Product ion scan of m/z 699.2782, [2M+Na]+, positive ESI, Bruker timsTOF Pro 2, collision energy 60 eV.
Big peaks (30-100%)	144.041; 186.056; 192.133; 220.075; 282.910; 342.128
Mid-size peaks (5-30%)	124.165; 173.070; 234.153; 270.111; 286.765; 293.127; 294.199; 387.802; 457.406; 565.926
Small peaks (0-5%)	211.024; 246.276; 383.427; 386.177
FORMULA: C17H20F2N2O3
PRECURSOR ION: C34H40F4N4NaO6+
FRAGMENTS: 220.075 C10H12FNNaO2+
SMILES: COc1cc(CN(C)C(=O)c2[nH]c(C)cc2C)ccc1OC(F)F
